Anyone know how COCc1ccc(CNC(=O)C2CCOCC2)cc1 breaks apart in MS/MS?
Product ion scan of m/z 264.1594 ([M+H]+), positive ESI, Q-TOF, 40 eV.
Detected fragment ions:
MAJOR [above 30% of base peak]: 91.0547 [C7H7+], 105.0705 [C8H9+], 119.0499 [C8H7O+], 135.0814 [C9H11O+] | MODERATE [5-30%]: 77.0388 [C6H5+], 79.0545 [C6H7+], 103.0551 [C8H7+], 120.0573 [C8H8O+]
CCS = 167.8
